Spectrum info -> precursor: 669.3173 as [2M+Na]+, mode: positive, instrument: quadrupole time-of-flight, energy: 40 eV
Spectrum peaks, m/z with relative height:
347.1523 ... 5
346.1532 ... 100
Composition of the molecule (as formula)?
C19H21N3O2
What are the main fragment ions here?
346.1532 C19H21N3NaO2+
